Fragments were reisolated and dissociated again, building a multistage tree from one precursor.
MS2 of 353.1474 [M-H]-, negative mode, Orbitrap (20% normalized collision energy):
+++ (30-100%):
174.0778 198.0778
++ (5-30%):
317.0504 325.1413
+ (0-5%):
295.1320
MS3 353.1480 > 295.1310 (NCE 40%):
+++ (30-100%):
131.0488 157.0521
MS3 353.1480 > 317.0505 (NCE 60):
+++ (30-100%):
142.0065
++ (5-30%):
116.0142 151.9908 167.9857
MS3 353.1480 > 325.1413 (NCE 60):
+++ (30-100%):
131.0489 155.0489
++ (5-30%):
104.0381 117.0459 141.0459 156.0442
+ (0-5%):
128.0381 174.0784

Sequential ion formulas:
C16H17N8O2- -(CH2N2O)-> C15H15N6O-
C16H17N8O2- -(N2)-> C16H17N6O2-
Which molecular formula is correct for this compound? C16H18N8O2. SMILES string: Cn1nnnc1-c1cccc(NC(=O)c2cn(CC3(C)COC3)nn2)c1.
